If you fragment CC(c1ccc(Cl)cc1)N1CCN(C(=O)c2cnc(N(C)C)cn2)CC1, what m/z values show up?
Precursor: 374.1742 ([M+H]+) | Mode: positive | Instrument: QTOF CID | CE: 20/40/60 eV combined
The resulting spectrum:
mz = [80.0375, 95.0608, 103.0548, 122.0719, 139.0316, 150.0670, 236.1513, 374.1747]
intensity = [63, 329, 342, 122, 720, 761, 999, 82]
CCS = 197.1
